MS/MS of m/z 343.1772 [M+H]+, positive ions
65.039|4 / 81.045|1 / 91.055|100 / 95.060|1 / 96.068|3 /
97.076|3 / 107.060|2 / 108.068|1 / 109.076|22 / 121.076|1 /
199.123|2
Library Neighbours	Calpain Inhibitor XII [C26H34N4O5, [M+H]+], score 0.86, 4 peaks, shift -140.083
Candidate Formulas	C11H28ClN6O2P (-0.2 ppm), C18H22N4O3 (+2.1 ppm), C10H26N6O5S (+4.0 ppm), C15H26N4O3S (-7.7 ppm); 47 CHNOPSFCl formulas within 10 ppm
Formula	C18H22N4O3
Smiles	Cn1ccnc1CCNC(=O)C1COCC(=O)N1Cc1ccccc1
Instrument	Bruker timsTOF Pro 2
Collision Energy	60 eV
Ccs	176.2
